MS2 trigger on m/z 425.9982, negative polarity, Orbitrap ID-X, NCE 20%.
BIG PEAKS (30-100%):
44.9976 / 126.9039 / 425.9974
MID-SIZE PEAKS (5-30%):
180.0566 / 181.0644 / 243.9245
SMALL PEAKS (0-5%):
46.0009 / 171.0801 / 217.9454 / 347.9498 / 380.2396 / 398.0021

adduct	[M-H]-
formula	C20H14INO2
groups	lactam; alcohol; benzene ring
smiles	O=C1c2ccccc2C(O)(c2ccccc2)N1c1ccc(I)cc1
